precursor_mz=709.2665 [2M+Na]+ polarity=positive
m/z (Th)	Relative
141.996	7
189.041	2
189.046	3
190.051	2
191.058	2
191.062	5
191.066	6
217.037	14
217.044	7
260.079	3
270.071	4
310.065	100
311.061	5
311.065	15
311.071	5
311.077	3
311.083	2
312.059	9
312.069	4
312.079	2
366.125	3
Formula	C15H25N3O2S2
Fragments	270.071 C9H17N3NaOS2+; 191.062 C8H12N2NaS+; 189.046 C8H10N2NaS+; 141.996 C5H4NO2S+
Smiles	CC(NC(=O)NCCS(=O)C(C)(C)C)c1csc(C2CC2)n1
Instrument	Bruker timsTOF Pro 2
Collision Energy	60 eV
Ccs	263.0
